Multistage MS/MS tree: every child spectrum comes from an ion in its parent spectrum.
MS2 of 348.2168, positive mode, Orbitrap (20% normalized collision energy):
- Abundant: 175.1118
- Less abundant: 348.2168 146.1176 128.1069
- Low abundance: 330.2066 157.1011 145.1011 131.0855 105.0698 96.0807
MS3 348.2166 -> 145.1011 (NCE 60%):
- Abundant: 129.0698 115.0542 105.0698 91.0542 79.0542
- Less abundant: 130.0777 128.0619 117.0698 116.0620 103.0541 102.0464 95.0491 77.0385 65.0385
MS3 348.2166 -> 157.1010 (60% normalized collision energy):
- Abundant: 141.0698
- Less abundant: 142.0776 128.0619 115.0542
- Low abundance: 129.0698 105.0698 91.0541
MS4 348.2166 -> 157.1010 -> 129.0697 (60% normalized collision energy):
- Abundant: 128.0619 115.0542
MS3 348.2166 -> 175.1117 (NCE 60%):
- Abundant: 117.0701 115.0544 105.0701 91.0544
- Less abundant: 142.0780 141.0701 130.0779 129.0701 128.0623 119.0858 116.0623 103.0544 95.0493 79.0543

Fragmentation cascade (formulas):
C20H30NO4+ -(C9H17NO4)-> C11H13+
C20H30NO4+ -(C8H17NO4)-> C12H13+ -(C2H4)-> C10H9+
C20H30NO4+ -(C8H15NO3)-> C12H15O+
Adduct	[M+H]+
Formula	C20H29NO4
Smiles	C1COCCC1(C(=O)N1CCC(O)(COC)CC1)c1ccc(C)cc1
